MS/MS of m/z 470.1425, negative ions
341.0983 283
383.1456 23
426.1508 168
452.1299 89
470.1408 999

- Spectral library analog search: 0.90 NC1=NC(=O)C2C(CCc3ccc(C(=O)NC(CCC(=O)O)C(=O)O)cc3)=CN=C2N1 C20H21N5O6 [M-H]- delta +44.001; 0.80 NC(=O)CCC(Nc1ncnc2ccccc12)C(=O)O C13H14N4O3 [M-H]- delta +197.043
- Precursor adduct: [M-H]-
- What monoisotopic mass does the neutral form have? 471.1502
- Which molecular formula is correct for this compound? C20H21N7O7
- MS2 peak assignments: 452.1299 C20H18N7O6-; 426.1508 C19H20N7O5-; 341.0983 C15H13N6O4-
- Output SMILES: C(=O)(O)CCC(NC(=O)c1ccc(N2CC3CNc4[nH]c(N)nc(=O)c4N3C2=O)cc1)C(=O)O
- Instrument: Orbitrap ID-X
- CE: NCE 20%
